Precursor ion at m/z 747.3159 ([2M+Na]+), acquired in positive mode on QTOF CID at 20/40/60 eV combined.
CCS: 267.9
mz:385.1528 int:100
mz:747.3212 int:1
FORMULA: C22H22N2O3
